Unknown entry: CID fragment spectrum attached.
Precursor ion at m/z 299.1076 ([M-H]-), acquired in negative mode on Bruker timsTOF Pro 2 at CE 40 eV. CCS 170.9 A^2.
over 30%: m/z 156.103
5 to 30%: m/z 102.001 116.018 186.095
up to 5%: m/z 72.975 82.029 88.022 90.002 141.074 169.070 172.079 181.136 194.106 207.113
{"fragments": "194.106 C10H14N2O2-; 181.136 C10H17N2O-; 156.103 C8H14NO2-; 116.018 C4H6NOS-; 102.001 C3H4NOS-", "formula": "C13H20N2O4S", "rdbe": "5", "groups": "carboxylic acid, amide, lactam, thioether", "smiles": "CC1CCC(NC(=O)CN2CSCC2=O)(C(=O)O)CC1", "name": "4-methyl-1-[2-(4-oxo-1,3-thiazolidin-3-yl)acetamido]cyclohexane-1-carboxylic acid"}
